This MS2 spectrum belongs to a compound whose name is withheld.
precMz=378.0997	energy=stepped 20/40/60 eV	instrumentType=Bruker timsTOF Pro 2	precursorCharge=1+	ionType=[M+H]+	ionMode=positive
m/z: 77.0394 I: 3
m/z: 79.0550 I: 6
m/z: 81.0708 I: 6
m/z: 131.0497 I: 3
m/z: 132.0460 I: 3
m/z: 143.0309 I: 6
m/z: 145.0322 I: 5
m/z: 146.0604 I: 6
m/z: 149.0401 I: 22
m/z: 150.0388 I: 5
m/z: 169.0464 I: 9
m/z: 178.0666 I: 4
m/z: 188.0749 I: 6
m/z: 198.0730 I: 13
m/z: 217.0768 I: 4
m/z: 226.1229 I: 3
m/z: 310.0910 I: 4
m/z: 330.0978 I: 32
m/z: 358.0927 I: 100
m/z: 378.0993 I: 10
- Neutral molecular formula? C16H18F3NO4S
- Identity: 3-(1-{2-[2-(trifluoromethyl)phenoxy]propanoyl}azetidin-3-yl)-1lambda6-thietane-1,1-dione
- Best-matching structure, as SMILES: CC(Oc1ccccc1C(F)(F)F)C(=O)N1CC(C2CS(=O)(=O)C2)C1
